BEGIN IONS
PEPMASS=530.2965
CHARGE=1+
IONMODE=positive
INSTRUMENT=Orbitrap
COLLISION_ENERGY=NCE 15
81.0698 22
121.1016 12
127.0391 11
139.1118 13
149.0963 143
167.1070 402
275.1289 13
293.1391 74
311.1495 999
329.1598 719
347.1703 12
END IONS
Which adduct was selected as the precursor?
[M+NH4]+
Empirical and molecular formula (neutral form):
C26H40O10
Deduced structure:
CC(C)(O)C1CC=C(C(=O)OCC2OC(OC(=O)C3=CCC(C(C)(C)O)CC3)C(O)C(O)C2O)CC1
Record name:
Cuniloside B
